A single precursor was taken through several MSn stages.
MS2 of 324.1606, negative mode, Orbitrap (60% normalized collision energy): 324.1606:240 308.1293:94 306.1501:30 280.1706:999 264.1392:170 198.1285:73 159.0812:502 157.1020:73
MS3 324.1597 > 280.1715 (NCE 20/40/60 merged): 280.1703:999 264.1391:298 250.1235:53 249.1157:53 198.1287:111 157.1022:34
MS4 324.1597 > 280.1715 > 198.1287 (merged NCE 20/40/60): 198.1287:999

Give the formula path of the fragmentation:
C20H22NO3- -(CO2)-> C19H22NO- -(C5H6O)-> C14H16N-
1. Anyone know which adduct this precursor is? [M-H]-
2. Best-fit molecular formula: C20H23NO3
3. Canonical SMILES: Cc1cc(C)c(-c2c(O)[nH]c3c(c2=O)C(=O)CC(C)(C)C3)c(C)c1
